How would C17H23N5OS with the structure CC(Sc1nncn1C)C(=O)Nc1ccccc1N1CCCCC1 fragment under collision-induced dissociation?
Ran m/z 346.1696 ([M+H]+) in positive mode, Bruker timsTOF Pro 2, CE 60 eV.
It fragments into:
m/e	int
84.0811	10
118.0529	30
119.0608	60
130.0654	29
131.0645	11
132.0697	22
145.0766	30
146.0607	11
147.0923	35
173.1078	100
175.1237	29
176.1302	15
CCS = 178.4
